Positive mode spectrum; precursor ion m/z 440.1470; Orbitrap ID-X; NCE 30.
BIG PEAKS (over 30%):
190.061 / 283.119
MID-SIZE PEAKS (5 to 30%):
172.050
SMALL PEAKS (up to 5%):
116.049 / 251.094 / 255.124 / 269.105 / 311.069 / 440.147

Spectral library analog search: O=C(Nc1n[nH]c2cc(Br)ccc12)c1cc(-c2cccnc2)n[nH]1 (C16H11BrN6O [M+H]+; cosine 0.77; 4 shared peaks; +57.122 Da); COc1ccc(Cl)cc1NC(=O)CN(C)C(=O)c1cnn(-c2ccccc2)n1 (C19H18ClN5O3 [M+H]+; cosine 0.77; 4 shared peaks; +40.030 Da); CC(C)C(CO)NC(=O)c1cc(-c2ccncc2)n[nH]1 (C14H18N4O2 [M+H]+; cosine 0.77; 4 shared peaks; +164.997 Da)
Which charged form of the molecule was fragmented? [M+H]+
Formula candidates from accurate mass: C13H28Cl2FN5O6 (-0.8 ppm), C20H21ClF3N5O (+2.4 ppm), C22H22ClN5O3 (-3.2 ppm); 109 CHNOPSFCl formulas within 5 ppm
State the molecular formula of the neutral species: C22H22ClN5O3
Formula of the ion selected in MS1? C22H23ClN5O3+
Fragment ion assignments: 283.119 C15H15N4O2+, 255.124 C14H15N4O+, 172.050 C9H6N3O+
Which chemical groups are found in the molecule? amide, methoxy, benzene ring, pyridine, piperidine, pyrazole, aryl chloride
Please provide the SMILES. COc1ccc(Cl)cc1NC(=O)C1CCCN(C(=O)c2cc(-c3ccccn3)n[nH]2)C1
Can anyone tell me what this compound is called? N-(5-CHLORO-2-METHOXYPHENYL)-1-[5-(PYRIDIN-2-YL)-1H-PYRAZOLE-3-CARBONYL]PIPERIDINE-3-CARBOXAMIDE
